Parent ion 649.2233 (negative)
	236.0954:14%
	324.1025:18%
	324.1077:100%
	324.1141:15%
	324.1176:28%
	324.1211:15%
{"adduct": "[2M-H]-", "formula": "C14H14F3N5O", "rdbe": "9", "smiles": "O=C(c1ncccc1C(F)(F)F)N1CCCC(c2nnc[nH]2)C1", "name": "2-[3-(4H-1,2,4-triazol-3-yl)piperidine-1-carbonyl]-3-(trifluoromethyl)pyridine", "instrument": "Bruker timsTOF Pro 2", "collision_energy": "40 eV", "ccs": "227.0"}
